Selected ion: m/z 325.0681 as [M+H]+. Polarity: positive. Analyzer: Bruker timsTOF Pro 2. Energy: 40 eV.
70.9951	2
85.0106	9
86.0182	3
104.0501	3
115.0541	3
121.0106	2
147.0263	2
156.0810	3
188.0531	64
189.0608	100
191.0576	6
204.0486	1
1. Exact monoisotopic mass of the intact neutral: 324.0602
2. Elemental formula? C14H16N2O3S2
3. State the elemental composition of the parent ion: C14H17N2O3S2+
4. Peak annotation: 189.0608 C11H11NS+, 188.0531 C11H10NS+
5. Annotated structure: c1ccccc1-c1nc(C)c(CS(=O)(=O)CC(=O)NC)s1
